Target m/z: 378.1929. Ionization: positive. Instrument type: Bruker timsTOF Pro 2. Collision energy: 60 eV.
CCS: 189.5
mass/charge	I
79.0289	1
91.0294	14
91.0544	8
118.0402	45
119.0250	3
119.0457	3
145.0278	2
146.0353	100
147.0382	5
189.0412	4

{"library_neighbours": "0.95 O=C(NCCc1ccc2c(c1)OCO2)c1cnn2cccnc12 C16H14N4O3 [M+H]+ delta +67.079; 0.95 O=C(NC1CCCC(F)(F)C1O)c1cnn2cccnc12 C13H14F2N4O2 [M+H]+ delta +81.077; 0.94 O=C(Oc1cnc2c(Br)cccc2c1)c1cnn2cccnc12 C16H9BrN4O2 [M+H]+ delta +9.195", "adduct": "[M+H]+", "neutral_mass": "377.1852", "candidate_formulas": "C21H23N5O2 (+1.2 ppm), C17H28FNO7 (+1.7 ppm), C15H30F3NO4S (+2.3 ppm); 60 CHNOPSFCl formulas within 10 ppm", "formula": "C21H23N5O2", "precursor_ion": "C21H24N5O2+", "diagnostic_ions": "91.0544 = benzyl/tropylium", "smiles": "NC(=O)c1cnn2c(C(=O)NCC3(Cc4ccccc4)CCCC3)ccnc12", "name": "N7-[(1-benzylcyclopentyl)methyl]pyrazolo[1,5-a]pyrimidine-3,7-dicarboxamide"}
